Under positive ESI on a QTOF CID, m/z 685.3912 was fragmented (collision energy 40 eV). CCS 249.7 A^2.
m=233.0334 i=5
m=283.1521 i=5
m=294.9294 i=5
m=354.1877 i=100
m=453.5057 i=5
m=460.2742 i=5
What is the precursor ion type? [2M+Na]+. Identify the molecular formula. C17H25N5O2. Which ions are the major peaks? 283.1521 C14H20N4NaO+. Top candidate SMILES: CCN1CCOC(CNC(=O)Cc2ccc[nH]2)C1c1nccn1C.
